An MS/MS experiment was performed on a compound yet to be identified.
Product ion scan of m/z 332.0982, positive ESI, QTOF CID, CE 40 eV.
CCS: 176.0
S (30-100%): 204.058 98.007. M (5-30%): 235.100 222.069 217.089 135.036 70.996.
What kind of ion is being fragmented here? [M+H]+
Predicted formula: C15H14FN5OS
SMILES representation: Cc1nc(C(=O)N(C)Cc2cscn2)nn1-c1ccc(F)cc1
